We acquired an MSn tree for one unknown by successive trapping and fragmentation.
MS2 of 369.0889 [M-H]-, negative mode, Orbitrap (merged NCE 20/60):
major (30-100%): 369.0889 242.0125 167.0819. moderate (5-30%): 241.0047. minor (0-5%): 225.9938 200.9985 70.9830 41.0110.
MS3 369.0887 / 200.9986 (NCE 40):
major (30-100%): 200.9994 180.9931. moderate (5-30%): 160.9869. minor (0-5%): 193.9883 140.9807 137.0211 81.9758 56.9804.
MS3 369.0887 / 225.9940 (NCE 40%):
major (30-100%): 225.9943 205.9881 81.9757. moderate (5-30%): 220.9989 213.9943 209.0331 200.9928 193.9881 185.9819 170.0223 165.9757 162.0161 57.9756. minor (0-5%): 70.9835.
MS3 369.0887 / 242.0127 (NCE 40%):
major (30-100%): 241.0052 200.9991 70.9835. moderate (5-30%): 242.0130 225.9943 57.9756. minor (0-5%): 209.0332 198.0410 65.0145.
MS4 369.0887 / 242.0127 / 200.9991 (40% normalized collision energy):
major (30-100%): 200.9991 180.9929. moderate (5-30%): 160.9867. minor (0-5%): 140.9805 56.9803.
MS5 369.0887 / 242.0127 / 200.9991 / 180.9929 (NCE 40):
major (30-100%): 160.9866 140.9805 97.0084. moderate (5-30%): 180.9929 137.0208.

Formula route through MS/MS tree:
C17H16F3N2O2S-, minus C7H13NO2 gives C10H3F3NS-
C17H16F3N2O2S-, minus C7H11O2 gives C10H5F3N2S-, minus CHN2 gives C9H4F3S-, minus FH gives C9H3F2S-
Formula: C17H17F3N2O2S
Smiles: CC1(C(=O)Nc2nc(-c3cccc(C(F)(F)F)c3)cs2)CCOCC1
